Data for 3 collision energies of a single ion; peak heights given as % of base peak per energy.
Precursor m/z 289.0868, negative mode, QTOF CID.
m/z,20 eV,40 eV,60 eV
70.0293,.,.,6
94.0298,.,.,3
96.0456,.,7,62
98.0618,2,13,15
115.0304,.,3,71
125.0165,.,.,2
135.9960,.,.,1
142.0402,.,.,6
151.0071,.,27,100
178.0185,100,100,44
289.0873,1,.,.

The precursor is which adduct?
[M-H]-
Product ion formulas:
178.0185 C8H5ClN3-; 98.0618 C5H8NO-; 96.0456 C5H6NO-
Elemental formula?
C14H15ClN4O
Enter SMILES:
O=C1NCCCC1CNc1cnc2cc(Cl)ccc2n1
